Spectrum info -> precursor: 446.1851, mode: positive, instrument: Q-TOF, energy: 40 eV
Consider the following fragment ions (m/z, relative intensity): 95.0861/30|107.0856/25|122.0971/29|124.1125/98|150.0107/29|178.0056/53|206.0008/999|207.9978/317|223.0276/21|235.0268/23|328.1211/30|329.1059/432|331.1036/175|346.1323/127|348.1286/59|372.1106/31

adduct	[M+H]+
neutral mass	445.1768
precursor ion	C23H29ClN3O4+
fragments	346.1323 C18H21ClN3O2+; 329.1059 C18H18ClN2O2+; 206.0008 C10H5ClNO2+
neutral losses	C5H8O2 (C5H8O2 (Boc group as isobutene + CO2)) to 346.1323
formula	C23H28ClN3O4
smiles	CC(C)(C)OC(=O)NC1CCCC2CN(C(=O)c3ncoc3-c3ccccc3Cl)CC21
